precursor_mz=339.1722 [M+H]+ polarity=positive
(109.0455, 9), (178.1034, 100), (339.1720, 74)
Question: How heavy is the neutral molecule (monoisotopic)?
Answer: 338.1642
Question: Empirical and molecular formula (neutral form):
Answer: C17H23FN2O4
Question: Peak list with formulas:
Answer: 178.1034 C11H13FN+, 109.0455 C7H6F+
Question: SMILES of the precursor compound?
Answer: COC(=O)C(CNC(=O)C1CCCN1Cc1ccc(F)cc1)OC
Question: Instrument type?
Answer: Bruker timsTOF Pro 2
Question: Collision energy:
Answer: 20 eV
Question: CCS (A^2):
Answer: 177.1
